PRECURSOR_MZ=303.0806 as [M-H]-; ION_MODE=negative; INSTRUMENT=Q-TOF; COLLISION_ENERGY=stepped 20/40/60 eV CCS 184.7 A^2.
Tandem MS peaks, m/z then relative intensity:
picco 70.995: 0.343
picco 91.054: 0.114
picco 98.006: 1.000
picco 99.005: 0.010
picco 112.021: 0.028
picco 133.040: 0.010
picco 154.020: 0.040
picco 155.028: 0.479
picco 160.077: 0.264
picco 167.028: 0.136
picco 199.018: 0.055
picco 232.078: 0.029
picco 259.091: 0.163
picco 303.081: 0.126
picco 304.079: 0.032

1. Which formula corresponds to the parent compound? C15H16N2O3S
2. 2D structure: Cc1ncsc1C(=O)N(CCc1ccccc1)CC(=O)O
